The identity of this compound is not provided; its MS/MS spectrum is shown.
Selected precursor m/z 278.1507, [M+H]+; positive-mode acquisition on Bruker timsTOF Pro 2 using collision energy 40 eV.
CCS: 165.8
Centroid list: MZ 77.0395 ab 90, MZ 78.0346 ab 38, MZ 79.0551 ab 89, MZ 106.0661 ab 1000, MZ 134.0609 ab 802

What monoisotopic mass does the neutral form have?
277.1426
Precursor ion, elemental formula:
C14H20N3O3+
For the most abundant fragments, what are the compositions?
134.0609 C8H8NO+; 106.0661 C7H8N+; 77.0395 C6H5+
Give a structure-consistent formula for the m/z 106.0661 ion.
C7H8N+
Neutral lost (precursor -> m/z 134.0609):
C6H12N2O2
Elemental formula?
C14H19N3O3
Note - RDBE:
7
functional_groups:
amide; methoxy; pyridine; pyrrolidine
Q: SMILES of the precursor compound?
CCc1cncc(C(=O)N2CC(OC)CC2C(N)=O)c1
